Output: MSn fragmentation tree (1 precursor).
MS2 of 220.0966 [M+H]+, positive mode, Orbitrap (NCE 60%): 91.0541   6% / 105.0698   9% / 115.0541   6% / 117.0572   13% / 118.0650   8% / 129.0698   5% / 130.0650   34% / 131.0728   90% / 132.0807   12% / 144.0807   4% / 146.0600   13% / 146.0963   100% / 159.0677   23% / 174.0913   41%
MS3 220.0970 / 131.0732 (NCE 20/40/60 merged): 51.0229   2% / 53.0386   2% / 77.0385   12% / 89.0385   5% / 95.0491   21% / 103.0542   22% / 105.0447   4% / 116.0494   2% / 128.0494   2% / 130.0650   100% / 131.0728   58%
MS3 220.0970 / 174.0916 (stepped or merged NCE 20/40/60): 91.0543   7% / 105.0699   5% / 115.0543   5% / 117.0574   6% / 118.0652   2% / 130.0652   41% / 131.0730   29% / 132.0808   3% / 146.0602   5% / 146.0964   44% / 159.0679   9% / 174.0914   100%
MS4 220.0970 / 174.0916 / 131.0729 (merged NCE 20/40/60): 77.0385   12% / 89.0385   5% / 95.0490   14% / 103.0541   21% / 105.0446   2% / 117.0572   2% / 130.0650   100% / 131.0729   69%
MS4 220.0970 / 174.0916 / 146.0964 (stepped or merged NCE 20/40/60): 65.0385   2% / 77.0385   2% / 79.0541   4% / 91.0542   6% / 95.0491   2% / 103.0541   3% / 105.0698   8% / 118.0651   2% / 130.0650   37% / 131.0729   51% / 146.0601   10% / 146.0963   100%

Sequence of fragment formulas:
C12H14NO3+, minus C3H5O3 gives C9H9N+
C12H14NO3+, minus CH2O2 gives C11H12NO+, minus C2H3O gives C9H9N+
C12H14NO3+, minus CH2O2 gives C11H12NO+, minus CO gives C10H12N+
1. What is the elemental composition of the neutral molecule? C12H13NO3
2. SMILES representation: CN1C(=O)CC(C)(C(=O)O)c2ccccc21
3. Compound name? 1,4-dimethyl-2-oxo-1,2,3,4-tetrahydroquinoline-4-carboxylic acid
